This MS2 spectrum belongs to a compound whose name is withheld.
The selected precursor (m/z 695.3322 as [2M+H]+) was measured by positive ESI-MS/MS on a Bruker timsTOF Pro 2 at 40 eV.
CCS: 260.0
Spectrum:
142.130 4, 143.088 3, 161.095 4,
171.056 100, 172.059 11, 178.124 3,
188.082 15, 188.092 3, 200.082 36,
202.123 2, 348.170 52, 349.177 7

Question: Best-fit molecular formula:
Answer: C21H21N3O2
Question: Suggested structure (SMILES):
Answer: O=C(NCC1CCOC1c1ccccc1)c1c[nH]nc1-c1ccccc1
